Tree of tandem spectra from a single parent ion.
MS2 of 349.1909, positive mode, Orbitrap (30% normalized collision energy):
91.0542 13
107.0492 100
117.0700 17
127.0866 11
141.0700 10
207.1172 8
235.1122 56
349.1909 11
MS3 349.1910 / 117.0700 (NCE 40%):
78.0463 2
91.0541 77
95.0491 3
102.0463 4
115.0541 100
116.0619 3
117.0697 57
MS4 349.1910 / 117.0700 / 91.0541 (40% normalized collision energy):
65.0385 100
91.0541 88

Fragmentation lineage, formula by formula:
C22H25N2O2+, minus C13H16N2O2 gives C9H9+, minus C2H2 gives C7H7+
{"adduct": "[M+H]+", "formula": "C22H24N2O2", "smiles": "CN(CCC=C1c2ccccc2COc2ccccc21)C1CCNC1=O"}
